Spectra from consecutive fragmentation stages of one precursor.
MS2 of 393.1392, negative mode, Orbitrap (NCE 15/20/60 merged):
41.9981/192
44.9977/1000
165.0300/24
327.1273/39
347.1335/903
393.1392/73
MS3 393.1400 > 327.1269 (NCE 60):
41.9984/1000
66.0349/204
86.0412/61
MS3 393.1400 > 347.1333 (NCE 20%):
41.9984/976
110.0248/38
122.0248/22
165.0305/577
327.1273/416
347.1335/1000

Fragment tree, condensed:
C15H20F3N4O5- -(CH3FO2)-> C14H17F2N4O3-
C15H20F3N4O5- -(CH2O2)-> C14H18F3N4O3-
Adduct	[M+HCOO]-
Formula	C14H19F3N4O3
Smiles	CC1CN(C(=O)NCc2ccc(C(N)=O)o2)CCN1CC(F)(F)F
